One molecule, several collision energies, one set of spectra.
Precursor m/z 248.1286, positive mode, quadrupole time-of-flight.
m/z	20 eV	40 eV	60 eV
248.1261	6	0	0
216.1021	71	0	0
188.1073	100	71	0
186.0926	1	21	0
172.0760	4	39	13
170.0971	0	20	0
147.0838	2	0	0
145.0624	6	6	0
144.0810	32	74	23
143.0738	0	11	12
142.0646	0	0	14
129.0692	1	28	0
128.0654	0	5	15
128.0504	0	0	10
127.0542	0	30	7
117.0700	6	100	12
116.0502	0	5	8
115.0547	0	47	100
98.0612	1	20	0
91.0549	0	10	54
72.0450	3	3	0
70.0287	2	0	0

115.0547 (C9H7+) becomes the base peak at high energy, while 188.1073 (C12H14NO+) holds that role at low energy.
Give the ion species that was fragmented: [M+H-CH3OH]+
Fragment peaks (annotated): 216.1021 C13H14NO2+; 188.1073 C12H14NO+; 186.0926 C12H12NO+; 172.0760 C11H10NO+; 170.0971 C12H12N+; 144.0810 C10H10N+; 143.0738 C10H9N+; 142.0646 C10H8N+
Suggest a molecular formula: C15H21NO4
Top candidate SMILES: O1CCN(C(=O)C(OC)OC)CC1(C)c1ccccc1
Common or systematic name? 2,2-dimethoxy-1-(2-methyl-2-phenylmorpholin-4-yl)ethan-1-one
